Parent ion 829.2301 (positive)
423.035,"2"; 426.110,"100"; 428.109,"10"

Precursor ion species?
[2M+Na]+
Give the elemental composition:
C19H21N3O5S
MS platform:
Bruker timsTOF Pro 2
Collision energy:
stepped 20/40/60 eV
CCS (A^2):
263.1
